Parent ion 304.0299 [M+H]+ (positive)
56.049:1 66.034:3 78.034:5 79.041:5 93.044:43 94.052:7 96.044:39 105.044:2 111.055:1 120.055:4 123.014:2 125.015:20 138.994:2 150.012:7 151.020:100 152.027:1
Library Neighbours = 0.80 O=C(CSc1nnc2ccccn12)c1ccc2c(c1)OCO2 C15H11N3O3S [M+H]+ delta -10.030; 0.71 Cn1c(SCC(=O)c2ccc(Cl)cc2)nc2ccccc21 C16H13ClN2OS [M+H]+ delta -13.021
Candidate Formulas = C12H3F6N3 (-1.6 ppm), C14H10ClN3OS (-2.3 ppm), C7H7ClFN9S (+2.8 ppm), C11H10FNO6S (+4.4 ppm); 30 CHNOPSFCl formulas within 5 ppm
Formula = C14H10ClN3OS
Precursor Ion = C14H11ClN3OS+
Fragments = 151.020 C6H5N3S+; 150.012 C6H4N3S+; 125.015 C7H6Cl+
Rdbe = 11
Smiles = O=C(CSc1nnc2ccccn12)c1ccc(Cl)cc1
Instrument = Orbitrap ID-X
Collision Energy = NCE 60%
